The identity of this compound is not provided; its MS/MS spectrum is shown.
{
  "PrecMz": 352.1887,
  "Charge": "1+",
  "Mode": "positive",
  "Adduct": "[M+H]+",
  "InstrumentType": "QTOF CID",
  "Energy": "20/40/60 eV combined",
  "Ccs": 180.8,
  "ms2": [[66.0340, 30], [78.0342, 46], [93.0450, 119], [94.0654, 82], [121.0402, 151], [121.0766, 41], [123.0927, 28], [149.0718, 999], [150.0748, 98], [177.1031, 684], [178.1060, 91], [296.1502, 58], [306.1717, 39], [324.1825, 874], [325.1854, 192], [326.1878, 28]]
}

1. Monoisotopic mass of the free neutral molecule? 351.1808
2. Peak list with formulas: 177.1031 C10H13N2O+; 149.0718 C8H9N2O+; 121.0402 C6H5N2O+; 93.0450 C5H5N2+; 78.0342 C5H4N+
3. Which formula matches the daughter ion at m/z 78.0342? C5H4N+
4. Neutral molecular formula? C18H21N7O
5. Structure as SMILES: CCN(CC)c1ccc(C(=O)Nc2ccc(C)c(-n3cnnn3)c2)cn1
6. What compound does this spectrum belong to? 6-(diethylamino)-N-[4-methyl-3-(1H-1,2,3,4-tetrazol-1-yl)phenyl]pyridine-3-carboxamide
